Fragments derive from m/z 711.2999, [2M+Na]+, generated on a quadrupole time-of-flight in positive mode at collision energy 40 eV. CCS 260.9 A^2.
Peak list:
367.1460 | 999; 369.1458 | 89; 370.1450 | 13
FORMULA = C19H24N2O2S
